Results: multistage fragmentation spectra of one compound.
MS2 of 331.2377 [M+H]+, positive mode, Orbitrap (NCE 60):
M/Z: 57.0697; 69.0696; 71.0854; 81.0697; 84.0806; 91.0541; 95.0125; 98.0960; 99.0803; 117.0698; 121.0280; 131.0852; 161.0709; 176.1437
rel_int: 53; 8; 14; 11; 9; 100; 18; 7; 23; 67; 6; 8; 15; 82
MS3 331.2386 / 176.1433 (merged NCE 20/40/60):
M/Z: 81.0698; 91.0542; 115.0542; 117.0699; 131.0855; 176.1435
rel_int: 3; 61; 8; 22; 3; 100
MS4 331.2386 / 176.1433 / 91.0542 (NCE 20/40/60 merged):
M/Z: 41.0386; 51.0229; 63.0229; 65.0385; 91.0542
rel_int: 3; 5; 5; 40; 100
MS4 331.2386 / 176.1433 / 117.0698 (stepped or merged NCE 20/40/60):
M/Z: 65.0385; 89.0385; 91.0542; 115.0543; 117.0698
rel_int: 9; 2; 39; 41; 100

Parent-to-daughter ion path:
C20H31N2O2+, minus C8H13NO2 gives C12H18N+, minus C5H11N gives C7H7+
C20H31N2O2+, minus C8H13NO2 gives C12H18N+, minus C3H9N gives C9H9+
formula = C20H30N2O2
smiles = CC(C)(C)CC(=O)NCC(=O)N1CCCC1CCc1ccccc1
